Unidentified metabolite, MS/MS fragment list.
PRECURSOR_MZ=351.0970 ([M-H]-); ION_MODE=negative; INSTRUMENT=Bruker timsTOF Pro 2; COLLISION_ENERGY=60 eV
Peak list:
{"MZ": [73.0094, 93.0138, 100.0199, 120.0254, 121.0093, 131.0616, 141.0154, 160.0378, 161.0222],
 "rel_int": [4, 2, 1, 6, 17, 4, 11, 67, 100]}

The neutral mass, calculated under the [M-H]- assumption, is 351.0970 + 1.0073 = 352.1043 Da.
Taking C17H15F3N2O3 from the 106 candidates at 10 ppm (+2.3 ppm error, RDBE 10).
Interpretation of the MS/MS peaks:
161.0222 C7H4F3O-, loss of C10H10N2O2
141.0154 C7H3F2O-, loss of C10H11FN2O2
131.0616 C8H7N2-, loss of C9H7F3O3
121.0093 C7H2FO-, loss of C10H12F2N2O2
Identified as O=C(COc1cccc(C(F)(F)F)c1)NC(=O)NCc1ccccc1 (molecular formula C17H15F3N2O3).
